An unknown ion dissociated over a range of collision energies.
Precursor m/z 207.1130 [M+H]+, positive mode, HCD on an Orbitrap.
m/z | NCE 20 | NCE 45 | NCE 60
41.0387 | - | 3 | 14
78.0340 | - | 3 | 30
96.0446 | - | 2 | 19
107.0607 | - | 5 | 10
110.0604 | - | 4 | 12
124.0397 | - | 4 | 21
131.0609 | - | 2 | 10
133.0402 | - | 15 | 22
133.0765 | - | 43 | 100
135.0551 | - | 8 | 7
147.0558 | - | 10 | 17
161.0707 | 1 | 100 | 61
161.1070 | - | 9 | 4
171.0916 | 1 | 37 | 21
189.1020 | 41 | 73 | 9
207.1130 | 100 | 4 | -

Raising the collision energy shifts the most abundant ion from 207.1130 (C11H15N2O2+) to 133.0765 (C8H9N2+).
fragments	189.1020 C11H13N2O+, 171.0916 C11H11N2+, 161.0707 C9H9N2O+, 147.0558 C8H7N2O+, 133.0765 C8H9N2+, 133.0402 C7H5N2O+, 131.0609 C8H7N2+, 124.0397 C6H6NO2+
formula	C11H14N2O2
smiles	O=C(O)c1cccnc1N1CCCCC1
name	2-Piperidinonicotinic acid
